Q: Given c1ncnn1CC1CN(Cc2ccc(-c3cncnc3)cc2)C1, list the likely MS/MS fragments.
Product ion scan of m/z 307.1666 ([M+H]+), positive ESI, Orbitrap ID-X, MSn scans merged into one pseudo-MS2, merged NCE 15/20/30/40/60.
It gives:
63.0228 44
65.0385 31
89.0385 54
115.0541 401
124.0867 36
168.0682 20
169.0760 999
198.1024 30
238.1339 24
307.1664 906
